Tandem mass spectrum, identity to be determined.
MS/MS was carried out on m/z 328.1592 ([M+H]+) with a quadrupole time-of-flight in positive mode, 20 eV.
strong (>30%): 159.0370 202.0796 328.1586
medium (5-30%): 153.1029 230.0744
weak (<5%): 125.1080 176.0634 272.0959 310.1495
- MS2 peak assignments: 202.0796 C8H10F2N3O+, 159.0370 C6H5F2N2O+
- Identify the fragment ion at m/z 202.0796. C8H10F2N3O+
- what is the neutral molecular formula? C14H19F2N5O2
- Which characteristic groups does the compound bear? amide; pyrazole
- Putative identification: N-[1-(3-tert-butyl-1,2,4-oxadiazol-5-yl)ethyl]-5-(difluoromethyl)-1-methyl-1H-pyrazole-3-carboxamide
- 2D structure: CC(NC(=O)c1cc(C(F)F)n(C)n1)c1nc(C(C)(C)C)no1
